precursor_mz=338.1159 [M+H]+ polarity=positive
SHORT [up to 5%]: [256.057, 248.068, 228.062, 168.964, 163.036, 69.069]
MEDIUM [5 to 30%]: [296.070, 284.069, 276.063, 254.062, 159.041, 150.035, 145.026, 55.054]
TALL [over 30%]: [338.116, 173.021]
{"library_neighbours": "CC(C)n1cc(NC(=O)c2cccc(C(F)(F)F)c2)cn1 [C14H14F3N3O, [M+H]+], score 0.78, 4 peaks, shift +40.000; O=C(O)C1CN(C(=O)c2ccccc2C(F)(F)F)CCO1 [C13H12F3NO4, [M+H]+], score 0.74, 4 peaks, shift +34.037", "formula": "C18H15F4NO", "fragments": "296.070 C15H10F4NO+, 284.069 C14H10F4NO+, 276.063 C15H9F3NO+, 173.021 C8H4F3O+, 150.035 C8H5FNO+, 145.026 C7H4F3+, 55.054 C4H7+", "smiles": "CC1CCc2cc(F)ccc2N1C(=O)c1cccc(C(F)(F)F)c1", "instrument": "Orbitrap ID-X", "collision_energy": "NCE 20/45/60 merged"}
